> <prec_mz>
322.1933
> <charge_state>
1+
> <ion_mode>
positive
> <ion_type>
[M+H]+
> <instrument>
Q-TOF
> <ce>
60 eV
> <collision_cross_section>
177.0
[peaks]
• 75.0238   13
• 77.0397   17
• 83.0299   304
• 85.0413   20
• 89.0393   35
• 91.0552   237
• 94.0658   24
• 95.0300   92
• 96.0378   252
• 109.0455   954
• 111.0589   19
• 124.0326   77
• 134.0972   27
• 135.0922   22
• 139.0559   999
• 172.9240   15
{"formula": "C17H24FN3O2", "smiles": "COc1cc(F)cc(CN2CCC3C(C2)NC(=O)N3C(C)C)c1"}
